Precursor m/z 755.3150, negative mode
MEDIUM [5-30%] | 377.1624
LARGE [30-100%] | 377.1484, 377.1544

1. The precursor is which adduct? [2M-H]-
2. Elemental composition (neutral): C19H26N2O4S
3. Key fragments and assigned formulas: 377.1544 C19H25N2O4S-
4. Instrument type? Bruker timsTOF Pro 2
5. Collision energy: 20 eV
6. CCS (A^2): 261.4
